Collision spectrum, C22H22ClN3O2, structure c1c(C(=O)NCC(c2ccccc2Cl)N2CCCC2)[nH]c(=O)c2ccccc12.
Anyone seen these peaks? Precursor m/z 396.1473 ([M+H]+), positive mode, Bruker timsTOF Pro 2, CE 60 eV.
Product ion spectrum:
89.0390   24 [C7H5+]
117.0340   7
144.0449   100 [C9H6NO+]
162.0553   5
Ion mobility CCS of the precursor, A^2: 196.4
